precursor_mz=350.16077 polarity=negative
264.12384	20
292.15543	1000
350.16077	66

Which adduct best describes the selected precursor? [M-H]-
Which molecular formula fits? C18H25NO6
Key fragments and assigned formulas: 292.15543 C16H22NO4-
Give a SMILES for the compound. CCOc1cc(C(=O)N(C)CC2CCCCO2)ccc1OCC(=O)O
Instrument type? Orbitrap ID-X
Which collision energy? NCE 20
